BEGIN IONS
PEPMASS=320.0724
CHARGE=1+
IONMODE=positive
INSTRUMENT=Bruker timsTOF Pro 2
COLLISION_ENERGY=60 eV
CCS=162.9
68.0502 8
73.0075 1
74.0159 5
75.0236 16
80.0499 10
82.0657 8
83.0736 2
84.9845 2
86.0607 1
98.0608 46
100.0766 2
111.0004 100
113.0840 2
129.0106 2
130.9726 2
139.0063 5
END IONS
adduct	[M+H]+
formula	C13H18ClNO4S
smiles	C1C(OC)CC(COC)N1S(=O)(=O)c1cccc(Cl)c1
